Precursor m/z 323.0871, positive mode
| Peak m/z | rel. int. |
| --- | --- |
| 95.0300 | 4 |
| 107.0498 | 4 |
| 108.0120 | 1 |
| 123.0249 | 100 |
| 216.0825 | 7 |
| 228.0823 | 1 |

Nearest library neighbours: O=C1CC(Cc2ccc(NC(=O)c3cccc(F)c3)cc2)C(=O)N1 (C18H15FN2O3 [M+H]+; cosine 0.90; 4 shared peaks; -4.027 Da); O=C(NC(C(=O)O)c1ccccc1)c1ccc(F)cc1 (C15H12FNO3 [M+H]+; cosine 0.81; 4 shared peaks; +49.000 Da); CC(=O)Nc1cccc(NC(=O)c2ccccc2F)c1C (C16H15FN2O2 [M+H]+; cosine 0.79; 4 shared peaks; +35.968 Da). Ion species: [M+H]+. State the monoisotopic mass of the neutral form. 322.0787. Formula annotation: C15H15FN2O3S. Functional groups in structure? amide, sulfonamide, benzene ring, aryl fluoride. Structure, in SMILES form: CS(=O)(=O)NCc1ccc(NC(=O)c2ccccc2F)cc1. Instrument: Bruker timsTOF Pro 2. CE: 40 eV. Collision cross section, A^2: 174.2.
